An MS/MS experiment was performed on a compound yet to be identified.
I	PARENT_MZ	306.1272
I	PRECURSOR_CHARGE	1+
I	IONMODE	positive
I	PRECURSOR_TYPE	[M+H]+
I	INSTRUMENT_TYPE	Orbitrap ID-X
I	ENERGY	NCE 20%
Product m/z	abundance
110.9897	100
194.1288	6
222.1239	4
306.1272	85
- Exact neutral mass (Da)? 305.1198
- Note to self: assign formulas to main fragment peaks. 222.1239 C11H16N3O2+; 194.1288 C10H16N3O+; 110.9897 C5H3OS+
- Can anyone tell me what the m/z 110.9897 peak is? C5H3OS+
- Formula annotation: C15H19N3O2S
- Anyone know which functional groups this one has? amide; piperidine; thiophene
- Can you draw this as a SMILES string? CC(C)c1nnc(C2CCN(C(=O)c3ccsc3)CC2)o1
